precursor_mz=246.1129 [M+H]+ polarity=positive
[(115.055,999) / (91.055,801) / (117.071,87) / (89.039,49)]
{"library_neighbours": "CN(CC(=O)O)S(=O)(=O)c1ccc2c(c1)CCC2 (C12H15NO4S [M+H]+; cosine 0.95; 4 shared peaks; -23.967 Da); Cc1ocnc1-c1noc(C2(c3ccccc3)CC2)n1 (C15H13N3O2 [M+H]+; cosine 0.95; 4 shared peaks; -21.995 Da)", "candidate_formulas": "C14H15NO3 (+1.8 ppm), C12H17F2NS (+2.6 ppm), C8H17F2NO5 (-7.6 ppm), C12H12FN5 (-8.4 ppm); 12 CHNOPSFCl formulas within 10 ppm", "formula": "C14H15NO3", "diagnostic_ions": "91.055 = benzyl/tropylium", "groups": "carboxylic acid; amide; benzene ring", "smiles": "O=C(O)C1CC1C(=O)NCC1Cc2ccccc21", "instrument": "Bruker timsTOF Pro 2", "collision_energy": "60 eV", "ccs": "157.1"}
